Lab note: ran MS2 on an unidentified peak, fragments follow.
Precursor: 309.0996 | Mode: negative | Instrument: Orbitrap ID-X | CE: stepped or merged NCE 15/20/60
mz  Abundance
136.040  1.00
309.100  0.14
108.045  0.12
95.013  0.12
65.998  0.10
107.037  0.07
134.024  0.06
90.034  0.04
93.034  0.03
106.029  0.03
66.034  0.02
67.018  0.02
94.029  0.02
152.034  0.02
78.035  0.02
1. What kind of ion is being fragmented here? [M-H]-
2. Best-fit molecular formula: C16H14N4O3
3. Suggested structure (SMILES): O=C(NCc1cnn2ccccc12)Nc1ccc2c(c1)OCO2
